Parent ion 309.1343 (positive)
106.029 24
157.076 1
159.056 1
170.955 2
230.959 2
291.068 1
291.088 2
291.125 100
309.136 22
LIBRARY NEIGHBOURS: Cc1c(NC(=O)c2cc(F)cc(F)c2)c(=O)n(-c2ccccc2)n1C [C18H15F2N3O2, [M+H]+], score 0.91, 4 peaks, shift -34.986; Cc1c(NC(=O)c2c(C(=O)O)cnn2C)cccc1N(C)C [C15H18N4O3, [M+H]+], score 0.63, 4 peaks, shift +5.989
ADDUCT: [M+H]+
NEUTRAL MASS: 308.1273
FORMULA: C17H16N4O2
PRECURSOR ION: C17H17N4O2+
FRAGMENTS: 291.125 C17H15N4O+, 106.029 C6H4NO+
CLASS: Organoheterocyclic compounds > Azoles > Pyrazoles
GROUPS: amide; benzene ring; pyridine; pyrazole
NAME: nifenazone
SMILES: Cc1c(NC(=O)c2cccnc2)c(=O)n(-c2ccccc2)n1C
INSTRUMENT: Orbitrap ID-X
COLLISION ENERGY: NCE 20%
